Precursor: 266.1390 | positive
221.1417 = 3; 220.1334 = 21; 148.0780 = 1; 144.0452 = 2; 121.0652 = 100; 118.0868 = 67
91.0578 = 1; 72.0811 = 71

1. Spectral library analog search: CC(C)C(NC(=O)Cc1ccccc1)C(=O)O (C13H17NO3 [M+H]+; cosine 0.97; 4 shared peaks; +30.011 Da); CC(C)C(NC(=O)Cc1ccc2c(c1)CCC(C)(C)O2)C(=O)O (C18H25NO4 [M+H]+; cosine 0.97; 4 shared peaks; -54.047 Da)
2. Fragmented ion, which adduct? [M+H]+
3. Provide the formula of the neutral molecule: C14H19NO4
4. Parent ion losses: CH2O2 (formic acid (or H2O + CO)) to 220.1334
5. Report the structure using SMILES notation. COc1cccc(CC(=O)NC(C(=O)O)C(C)C)c1
6. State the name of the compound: 2-[2-(3-methoxyphenyl)acetamido]-3-methylbutanoic acid
7. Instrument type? Bruker timsTOF Pro 2
8. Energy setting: 20 eV
9. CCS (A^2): 160.5
